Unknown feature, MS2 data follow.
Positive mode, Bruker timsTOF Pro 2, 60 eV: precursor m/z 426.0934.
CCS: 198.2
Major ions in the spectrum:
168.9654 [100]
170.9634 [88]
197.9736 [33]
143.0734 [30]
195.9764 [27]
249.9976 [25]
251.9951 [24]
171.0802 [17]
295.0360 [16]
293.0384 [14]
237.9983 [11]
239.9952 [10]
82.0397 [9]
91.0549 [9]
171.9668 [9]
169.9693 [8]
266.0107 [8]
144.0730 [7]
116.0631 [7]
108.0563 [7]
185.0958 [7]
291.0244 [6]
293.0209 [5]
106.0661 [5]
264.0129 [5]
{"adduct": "[M+H]+", "neutral_mass": "425.0851", "precursor_ion": "C20H21BrN5O+", "formula": "C20H20BrN5O", "rdbe": "13", "smiles": "Cc1ccccc1NC(=O)N1CCn2c(Cc3cccc(Br)c3)nnc2C1", "name": "3-[(3-bromophenyl)methyl]-N-(2-methylphenyl)-5H,6H,7H,8H-[1,2,4]triazolo[4,3-a]pyrazine-7-carboxamide"}
